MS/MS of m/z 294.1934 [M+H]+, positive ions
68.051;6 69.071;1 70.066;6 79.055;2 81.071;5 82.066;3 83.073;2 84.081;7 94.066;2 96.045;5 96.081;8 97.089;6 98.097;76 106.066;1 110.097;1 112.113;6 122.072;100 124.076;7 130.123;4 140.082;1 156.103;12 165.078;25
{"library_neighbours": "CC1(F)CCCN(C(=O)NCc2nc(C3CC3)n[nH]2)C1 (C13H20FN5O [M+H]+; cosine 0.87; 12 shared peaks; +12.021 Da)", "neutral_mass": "293.1852", "candidate_formulas": "C11H24FN5O3 (-0.7 ppm), C12H28N3O3P (-2.4 ppm), C14H23N5O2 (+3.2 ppm), C9H24ClN9 (+6.2 ppm), C13H27NO6 (+7.8 ppm); 9 CHNOPSFCl formulas within 10 ppm", "formula": "C14H23N5O2", "fragments": "165.078 C7H9N4O+, 156.103 C8H14NO2+, 122.072 C6H8N3+, 98.097 C6H12N+, 96.081 C6H10N+", "diagnostic_ions": "84.081 = tetrahydropyridinium (piperidine type)", "smiles": "COC1(C)CCCN(C(=O)NCc2nc(C3CC3)n[nH]2)C1", "name": "N-[(3-cyclopropyl-1H-1,2,4-triazol-5-yl)methyl]-3-methoxy-3-methylpiperidine-1-carboxamide", "instrument": "Bruker timsTOF Pro 2", "collision_energy": "40 eV"}
